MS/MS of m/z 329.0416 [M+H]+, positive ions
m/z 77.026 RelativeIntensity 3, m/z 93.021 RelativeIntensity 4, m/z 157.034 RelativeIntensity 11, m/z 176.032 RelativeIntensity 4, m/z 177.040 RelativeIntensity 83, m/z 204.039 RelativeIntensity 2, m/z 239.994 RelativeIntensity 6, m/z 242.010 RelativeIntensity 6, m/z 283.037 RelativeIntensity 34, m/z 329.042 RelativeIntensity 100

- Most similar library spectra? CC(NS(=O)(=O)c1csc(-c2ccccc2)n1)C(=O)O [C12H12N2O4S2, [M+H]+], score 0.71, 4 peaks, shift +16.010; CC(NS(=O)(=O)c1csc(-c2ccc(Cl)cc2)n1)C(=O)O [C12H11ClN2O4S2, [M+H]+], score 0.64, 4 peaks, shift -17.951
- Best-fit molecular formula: C10H11F3N2O5S
- SMILES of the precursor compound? CC(NS(=O)(=O)c1ccc(OCC(F)(F)F)nc1)C(=O)O
- Instrument: Bruker timsTOF Pro 2
- Energy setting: 20/40/60 eV combined
- CCS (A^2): 165.6
